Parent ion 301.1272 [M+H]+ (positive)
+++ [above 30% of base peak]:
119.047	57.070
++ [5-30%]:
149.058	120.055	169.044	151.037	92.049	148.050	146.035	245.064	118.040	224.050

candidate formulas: C13H15F3N4O (+0.4 ppm), C15H21FO3S (+1.3 ppm), C10H25ClN4S2 (-3.3 ppm), C9H22FN4O2PS (+4.7 ppm); 20 CHNOPSFCl formulas within 5 ppm
formula: C13H15F3N4O
fragments: 148.050 C7H6N3O+, 120.055 C6H6N3+, 119.047 C6H5N3+, 92.049 C6H6N+, 57.070 C4H9+
smiles: CC(C)(C)C(NC(=O)c1ccnc2[nH]ncc12)C(F)(F)F
instrument: Orbitrap ID-X
collision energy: NCE 60
